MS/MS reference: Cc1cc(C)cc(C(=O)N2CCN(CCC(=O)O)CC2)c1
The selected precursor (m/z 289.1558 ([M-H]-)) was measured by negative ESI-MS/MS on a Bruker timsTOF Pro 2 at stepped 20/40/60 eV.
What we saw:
105.071 20 C8H9-
111.056 22 C5H7N2O-
147.081 33 C10H11O-
148.076 42 C9H10NO-
160.077 404 C10H10NO-
162.092 155 C10H12NO-
172.077 21 C11H10NO-
215.121 378 C13H15N2O-
217.135 309 C13H17N2O-
289.156 999 C16H21N2O3-
Ion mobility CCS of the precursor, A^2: 180.2
